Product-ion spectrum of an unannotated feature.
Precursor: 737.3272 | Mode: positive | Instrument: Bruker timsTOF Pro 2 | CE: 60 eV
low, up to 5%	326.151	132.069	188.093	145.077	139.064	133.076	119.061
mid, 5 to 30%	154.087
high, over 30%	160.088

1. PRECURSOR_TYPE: [2M+H]+
2. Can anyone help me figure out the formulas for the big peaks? 188.093 C9H10N5+; 154.087 C8H12NO2+; 132.069 C8H8N2+
3. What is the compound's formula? C18H20N6O3
4. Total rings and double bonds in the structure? 12
5. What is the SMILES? COc1ccc(OC)c(NC(=O)CNc2cccc(-n3nnnc3C)c2)c1
6. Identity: N-(2,5-dimethoxyphenyl)-2-{[3-(5-methyl-1H-1,2,3,4-tetrazol-1-yl)phenyl]amino}acetamide
